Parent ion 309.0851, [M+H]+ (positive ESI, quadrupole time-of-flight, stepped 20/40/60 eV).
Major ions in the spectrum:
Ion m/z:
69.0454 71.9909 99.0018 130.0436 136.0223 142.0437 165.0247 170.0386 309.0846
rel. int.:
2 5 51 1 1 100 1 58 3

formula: C13H16N4OS2
smiles: CSc1ccccc1NC(=O)CN(C)c1nnc(C)s1
